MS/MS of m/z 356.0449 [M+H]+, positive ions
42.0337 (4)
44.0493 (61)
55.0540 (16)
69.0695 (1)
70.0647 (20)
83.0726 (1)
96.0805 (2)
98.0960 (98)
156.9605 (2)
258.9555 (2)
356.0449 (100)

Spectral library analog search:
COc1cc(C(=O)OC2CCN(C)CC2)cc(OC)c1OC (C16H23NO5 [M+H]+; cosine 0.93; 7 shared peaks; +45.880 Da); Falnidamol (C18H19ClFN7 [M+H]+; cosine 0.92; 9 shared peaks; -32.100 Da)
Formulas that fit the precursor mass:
C16H15Cl2NO4 (-0.5 ppm), C9H16F3NO6S2 (+1.4 ppm), C10H15ClF4NO4P (+3.6 ppm); 63 CHNOPSFCl formulas within 5 ppm
Anyone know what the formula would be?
C16H15Cl2NO4
Precursor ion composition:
C16H16Cl2NO4+
Which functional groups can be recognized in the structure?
ester, tertiary amine, benzene ring, piperidine, aryl chloride
Connectivity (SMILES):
CN1CCC(OC(=O)c2cc3cc(Cl)cc(Cl)c3oc2=O)CC1
Instrument:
Orbitrap ID-X, MSn scans merged into one pseudo-MS2
Which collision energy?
stepped or merged NCE 20/40/45/60
